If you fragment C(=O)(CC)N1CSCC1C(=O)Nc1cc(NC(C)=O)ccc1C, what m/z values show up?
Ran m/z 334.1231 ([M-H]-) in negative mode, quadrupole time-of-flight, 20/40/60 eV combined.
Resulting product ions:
84.976 <0.06> 98.062 <0.07> 121.077 <0.53> 163.088 <0.88> 189.067 <0.08> 201.067 <0.10> 232.109 <1.00> 249.071 <0.14> 278.097 <0.88> 334.123 <0.41>
